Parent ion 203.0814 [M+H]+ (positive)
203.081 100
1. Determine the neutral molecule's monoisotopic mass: 202.0742
2. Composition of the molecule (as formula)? C11H10N2O2
3. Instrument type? Orbitrap ID-X
4. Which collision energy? 20% (normalized)
